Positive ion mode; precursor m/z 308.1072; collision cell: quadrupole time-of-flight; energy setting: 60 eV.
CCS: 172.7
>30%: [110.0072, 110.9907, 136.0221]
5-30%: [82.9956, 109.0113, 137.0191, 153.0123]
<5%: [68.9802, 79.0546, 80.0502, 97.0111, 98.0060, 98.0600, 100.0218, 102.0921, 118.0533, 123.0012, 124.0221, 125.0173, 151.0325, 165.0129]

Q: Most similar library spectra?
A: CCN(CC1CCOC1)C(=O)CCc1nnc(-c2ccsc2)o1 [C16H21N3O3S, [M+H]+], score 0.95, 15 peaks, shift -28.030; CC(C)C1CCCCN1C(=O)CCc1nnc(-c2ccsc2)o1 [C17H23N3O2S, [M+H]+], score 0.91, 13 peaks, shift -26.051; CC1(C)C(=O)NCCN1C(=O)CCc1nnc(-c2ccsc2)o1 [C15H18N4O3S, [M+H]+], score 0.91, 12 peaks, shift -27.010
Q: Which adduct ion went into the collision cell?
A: [M+H]+
Q: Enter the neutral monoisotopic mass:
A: 307.0991
Q: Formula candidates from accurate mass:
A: C14H17N3O3S (+2.8 ppm), C8H19F2N3O5S (-4.6 ppm), C12H14FN7S (-5.3 ppm); 47 CHNOPSFCl formulas within 10 ppm
Q: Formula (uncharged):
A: C14H17N3O3S
Q: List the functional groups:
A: amide; morpholine; thiophene
Q: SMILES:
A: CC1COCCN1C(=O)CCc1nnc(-c2ccsc2)o1
